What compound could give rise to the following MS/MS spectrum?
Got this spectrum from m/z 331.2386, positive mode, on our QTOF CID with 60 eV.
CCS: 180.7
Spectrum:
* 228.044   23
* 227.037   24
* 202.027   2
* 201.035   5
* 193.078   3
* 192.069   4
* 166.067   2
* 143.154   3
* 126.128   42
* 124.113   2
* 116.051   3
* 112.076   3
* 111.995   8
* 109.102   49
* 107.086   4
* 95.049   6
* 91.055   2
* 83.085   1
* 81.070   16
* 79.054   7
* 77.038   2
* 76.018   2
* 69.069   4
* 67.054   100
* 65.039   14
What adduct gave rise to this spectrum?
[M+H]+
Anyone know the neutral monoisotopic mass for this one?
330.2307
Which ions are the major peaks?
126.128 C8H16N+, 109.102 C8H13+, 107.086 C8H11+, 95.049 C6H7O+, 81.070 C6H9+, 79.054 C6H7+, 67.054 C5H7+, 65.039 C5H5+
Which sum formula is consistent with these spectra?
C20H30N2O2
SMILES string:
C1C=CCC1C(=O)NCC1CCC(CNC(=O)C2CC=CC2)CC1
